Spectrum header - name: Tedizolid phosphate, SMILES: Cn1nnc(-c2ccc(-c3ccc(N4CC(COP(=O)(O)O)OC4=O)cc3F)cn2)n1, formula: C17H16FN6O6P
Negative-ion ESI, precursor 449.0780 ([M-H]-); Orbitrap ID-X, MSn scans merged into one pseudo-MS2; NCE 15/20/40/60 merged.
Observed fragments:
78.9587 100 O3P-
95.9614 6 HO4P-
96.9692 58 H2O4P-
137.0005 6
322.0510 8
348.0540 2
377.0803 71
405.0864 44 C16H15FN6O4P-
449.0761 3 C17H15FN6O6P-
